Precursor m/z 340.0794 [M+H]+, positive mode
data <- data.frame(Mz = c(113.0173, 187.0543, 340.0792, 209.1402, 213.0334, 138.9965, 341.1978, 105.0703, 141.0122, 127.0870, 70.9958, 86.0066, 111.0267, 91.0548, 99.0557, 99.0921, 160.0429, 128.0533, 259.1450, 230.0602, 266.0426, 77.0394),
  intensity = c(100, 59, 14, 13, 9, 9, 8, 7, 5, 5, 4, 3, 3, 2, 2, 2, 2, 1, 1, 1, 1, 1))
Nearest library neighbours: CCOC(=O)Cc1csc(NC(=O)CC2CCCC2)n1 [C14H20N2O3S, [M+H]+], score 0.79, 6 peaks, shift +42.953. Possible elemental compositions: C14H17N3O3S2 (+2.9 ppm), C16H15F2NO3S (-5.7 ppm), C10H15ClFN5O5 (-7.2 ppm), C11H10F5N5O2 (-9.9 ppm); 92 CHNOPSFCl formulas within 10 ppm. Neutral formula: C14H17N3O3S2. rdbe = 8. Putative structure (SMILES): CCOC(=O)Cc1csc(NC(=O)NCCc2cccs2)n1. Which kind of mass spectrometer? Bruker timsTOF Pro 2. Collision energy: stepped 20/40/60 eV. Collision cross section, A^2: 176.0.
